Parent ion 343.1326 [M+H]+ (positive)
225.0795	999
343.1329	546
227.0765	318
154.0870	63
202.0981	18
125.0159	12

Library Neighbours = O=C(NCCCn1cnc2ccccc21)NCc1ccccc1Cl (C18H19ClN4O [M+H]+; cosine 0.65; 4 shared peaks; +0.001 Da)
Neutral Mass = 342.1247
Formula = C18H19ClN4O
Fragments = 225.0795 C11H14ClN2O+
Smiles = O=C(NCCCn1cnc2ccccc21)NCc1ccc(Cl)cc1
Instrument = Bruker timsTOF Pro 2
Collision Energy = 20 eV
Ccs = 175.6
